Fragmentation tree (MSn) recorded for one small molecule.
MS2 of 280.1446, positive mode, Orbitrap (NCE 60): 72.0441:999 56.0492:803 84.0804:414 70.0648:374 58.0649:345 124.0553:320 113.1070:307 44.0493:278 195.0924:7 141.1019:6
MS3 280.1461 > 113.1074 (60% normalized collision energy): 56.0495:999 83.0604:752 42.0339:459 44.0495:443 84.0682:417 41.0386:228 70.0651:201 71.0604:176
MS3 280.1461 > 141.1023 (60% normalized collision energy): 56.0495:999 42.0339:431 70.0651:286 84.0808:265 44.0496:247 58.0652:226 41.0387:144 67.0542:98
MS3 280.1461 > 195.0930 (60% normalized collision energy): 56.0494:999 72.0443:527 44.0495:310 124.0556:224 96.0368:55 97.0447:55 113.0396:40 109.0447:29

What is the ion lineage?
C14H19FN3O2+ -(C8H6FNO2)-> C6H13N2+
C14H19FN3O2+ -(C7H6FNO)-> C7H13N2O+
C14H19FN3O2+ -(C4H7NO)-> C10H12FN2O+
ADDUCT: [M+H]+
FORMULA: C14H18FN3O2
SMILES: c1(NC(=O)CN2CCNC(=O)C2CC)cccc(F)c1
